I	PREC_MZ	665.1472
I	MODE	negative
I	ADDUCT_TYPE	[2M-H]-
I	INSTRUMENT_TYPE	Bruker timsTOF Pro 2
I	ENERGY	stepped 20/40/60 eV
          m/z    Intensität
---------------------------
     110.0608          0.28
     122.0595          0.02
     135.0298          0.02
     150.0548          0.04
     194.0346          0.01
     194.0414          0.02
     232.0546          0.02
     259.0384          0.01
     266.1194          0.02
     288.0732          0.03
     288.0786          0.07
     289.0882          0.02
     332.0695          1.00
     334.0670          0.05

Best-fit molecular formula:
C17H16ClNO4
Key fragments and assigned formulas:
332.0695 C17H15ClNO4-, 150.0548 C8H8NO2-, 110.0608 C6H8NO-
Molecular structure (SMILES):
Cc1oc(CNC(=O)C2CC2c2cccc(Cl)c2)cc1C(=O)O
